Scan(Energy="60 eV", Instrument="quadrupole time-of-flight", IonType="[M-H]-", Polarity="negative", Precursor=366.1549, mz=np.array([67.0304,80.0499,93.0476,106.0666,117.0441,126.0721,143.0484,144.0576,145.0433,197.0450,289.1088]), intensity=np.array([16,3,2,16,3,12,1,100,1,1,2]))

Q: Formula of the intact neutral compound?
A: C17H20F3N5O
Q: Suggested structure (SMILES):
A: c1(CNC(=O)N2CCC(C(F)(F)F)C2(C)C)ccnc(-n2cccn2)c1
